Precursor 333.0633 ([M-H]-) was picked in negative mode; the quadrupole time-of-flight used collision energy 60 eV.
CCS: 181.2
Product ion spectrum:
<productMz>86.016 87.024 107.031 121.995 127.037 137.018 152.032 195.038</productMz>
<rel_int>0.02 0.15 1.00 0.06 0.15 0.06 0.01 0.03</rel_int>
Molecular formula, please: C15H12F2N4OS
Notes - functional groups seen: amide, benzene ring, pyrazole, thiazole, aryl fluoride
Inferred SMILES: n1(C)cc(-c2csc(NC(=O)c3cc(F)c(C)cc3F)n2)cn1
